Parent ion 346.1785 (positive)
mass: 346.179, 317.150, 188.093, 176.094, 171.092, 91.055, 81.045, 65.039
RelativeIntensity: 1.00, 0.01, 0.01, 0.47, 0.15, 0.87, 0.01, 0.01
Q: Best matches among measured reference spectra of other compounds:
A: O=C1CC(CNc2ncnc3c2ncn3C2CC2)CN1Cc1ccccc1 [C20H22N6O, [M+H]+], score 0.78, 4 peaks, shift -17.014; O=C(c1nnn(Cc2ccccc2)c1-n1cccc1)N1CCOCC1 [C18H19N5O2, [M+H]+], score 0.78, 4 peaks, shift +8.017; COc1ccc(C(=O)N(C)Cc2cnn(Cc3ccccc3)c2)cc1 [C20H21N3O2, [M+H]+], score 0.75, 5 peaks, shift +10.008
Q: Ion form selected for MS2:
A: [M+H]+
Q: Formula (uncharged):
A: C19H19N7
Q: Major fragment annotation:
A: 176.094 C8H10N5+, 171.092 C11H11N2+, 91.055 C7H7+
Q: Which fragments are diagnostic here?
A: 91.055 = benzyl/tropylium
Q: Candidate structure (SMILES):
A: c1cn(Cc2ccc(CNc3ccc4nnc(C5CC5)n4n3)cc2)cn1
Q: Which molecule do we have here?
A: 3-cyclopropyl-N-({4-[(1H-imidazol-1-yl)methyl]phenyl}methyl)-[1,2,4]triazolo[4,3-b]pyridazin-6-amine
Q: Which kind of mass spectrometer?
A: Bruker timsTOF Pro 2
Q: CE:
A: stepped 20/40/60 eV
Q: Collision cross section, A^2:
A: 187.7
